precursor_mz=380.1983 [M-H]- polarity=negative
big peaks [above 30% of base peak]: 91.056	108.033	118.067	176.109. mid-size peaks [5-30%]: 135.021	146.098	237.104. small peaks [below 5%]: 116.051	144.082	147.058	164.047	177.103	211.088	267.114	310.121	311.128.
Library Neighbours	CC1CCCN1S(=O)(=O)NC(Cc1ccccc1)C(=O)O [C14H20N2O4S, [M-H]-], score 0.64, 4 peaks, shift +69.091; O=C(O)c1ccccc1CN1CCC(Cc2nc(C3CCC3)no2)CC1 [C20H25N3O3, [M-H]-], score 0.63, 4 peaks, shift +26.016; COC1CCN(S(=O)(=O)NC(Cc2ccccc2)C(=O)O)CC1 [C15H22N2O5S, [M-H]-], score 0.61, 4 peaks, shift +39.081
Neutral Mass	381.2052
Candidate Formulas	C22H27N3O3 (+0.9 ppm), C19H31N3O3S (-8.0 ppm), C17H25F2N7O (-8.6 ppm); 50 CHNOPSFCl formulas within 10 ppm
Formula	C22H27N3O3
Smiles	O=C(Nc1ccc(OC2CCCC2)nc1)N1CCCOC(c2ccccc2)C1
Instrument	Bruker timsTOF Pro 2
Collision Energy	40 eV
Ccs	207.0
